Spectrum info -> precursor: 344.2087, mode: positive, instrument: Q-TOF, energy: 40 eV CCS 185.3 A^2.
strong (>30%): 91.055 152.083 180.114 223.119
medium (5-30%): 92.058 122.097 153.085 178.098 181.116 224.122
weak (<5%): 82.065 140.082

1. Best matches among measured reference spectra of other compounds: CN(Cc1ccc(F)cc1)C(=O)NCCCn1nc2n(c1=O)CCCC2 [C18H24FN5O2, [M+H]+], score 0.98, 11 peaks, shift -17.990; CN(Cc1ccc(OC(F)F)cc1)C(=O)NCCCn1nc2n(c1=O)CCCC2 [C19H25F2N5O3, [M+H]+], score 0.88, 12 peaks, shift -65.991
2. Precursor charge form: [M+H]+
3. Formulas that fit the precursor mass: C18H25N5O2 (+1.7 ppm), C10H29N7O4S (+3.6 ppm), C13H31FN3O4P (-6.4 ppm), C11H30FN7S2 (+7.6 ppm), C15H29N5O2S (-8.1 ppm); 29 CHNOPSFCl formulas within 10 ppm
4. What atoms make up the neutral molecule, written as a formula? C18H25N5O2
5. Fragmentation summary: 180.114 C9H14N3O+; 152.083 C7H10N3O+; 91.055 C7H7+
6. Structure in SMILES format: CN(Cc1ccccc1)C(=O)NCCCn1nc2n(c1=O)CCCC2
